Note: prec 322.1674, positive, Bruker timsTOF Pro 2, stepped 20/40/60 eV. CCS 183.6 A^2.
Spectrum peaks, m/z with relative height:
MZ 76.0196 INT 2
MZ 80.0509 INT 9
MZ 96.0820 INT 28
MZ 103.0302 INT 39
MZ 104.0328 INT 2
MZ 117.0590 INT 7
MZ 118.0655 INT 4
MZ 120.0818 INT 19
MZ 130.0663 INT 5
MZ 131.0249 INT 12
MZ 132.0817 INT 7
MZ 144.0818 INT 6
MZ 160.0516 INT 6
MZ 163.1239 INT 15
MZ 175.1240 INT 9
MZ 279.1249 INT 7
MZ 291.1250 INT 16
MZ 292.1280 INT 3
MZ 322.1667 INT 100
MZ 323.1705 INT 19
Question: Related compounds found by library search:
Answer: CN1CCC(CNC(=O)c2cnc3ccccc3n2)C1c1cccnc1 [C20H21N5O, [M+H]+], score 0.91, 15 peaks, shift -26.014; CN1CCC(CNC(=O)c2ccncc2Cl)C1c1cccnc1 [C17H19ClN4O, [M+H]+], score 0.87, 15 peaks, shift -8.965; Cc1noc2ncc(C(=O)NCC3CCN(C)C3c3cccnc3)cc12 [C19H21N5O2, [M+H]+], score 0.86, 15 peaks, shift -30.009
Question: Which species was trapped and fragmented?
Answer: [M+H]+
Question: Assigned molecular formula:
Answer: C18H19N5O
Question: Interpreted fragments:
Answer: 291.1250 C17H15N4O+; 175.1240 C11H15N2+; 163.1239 C10H15N2+; 131.0249 C7H3N2O+; 120.0818 C8H10N+; 103.0302 C6H3N2+; 96.0820 C6H10N+; 80.0509 C5H6N+
Question: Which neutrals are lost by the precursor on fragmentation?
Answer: CH5N (methylamine) to 291.1250
Question: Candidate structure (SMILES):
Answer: CN1CCC(CNC(=O)c2ccc(C#N)cn2)C1c1cccnc1
